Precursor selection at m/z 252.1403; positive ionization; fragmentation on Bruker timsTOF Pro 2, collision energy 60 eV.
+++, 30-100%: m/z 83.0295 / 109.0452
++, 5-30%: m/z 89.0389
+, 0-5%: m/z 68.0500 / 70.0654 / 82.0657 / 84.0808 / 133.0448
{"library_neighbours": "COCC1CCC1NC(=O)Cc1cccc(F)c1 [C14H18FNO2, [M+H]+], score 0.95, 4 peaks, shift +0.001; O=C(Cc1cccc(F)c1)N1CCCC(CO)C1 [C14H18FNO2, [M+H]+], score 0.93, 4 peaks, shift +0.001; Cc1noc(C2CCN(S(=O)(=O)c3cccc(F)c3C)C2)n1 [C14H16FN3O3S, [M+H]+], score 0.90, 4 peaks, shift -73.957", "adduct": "[M+H]+", "candidate_formulas": "C14H18FNO2 (+3.5 ppm), C14H21NOS (-5.4 ppm), C7H15F2N7O (+9.6 ppm); 8 CHNOPSFCl formulas within 10 ppm", "formula": "C14H18FNO2", "precursor_ion": "C14H19FNO2+", "fragments": "109.0452 C7H6F+, 89.0389 C7H5+", "smiles": "C(CCN(Cc1cccc(F)c1)C1CC1)C(=O)O"}
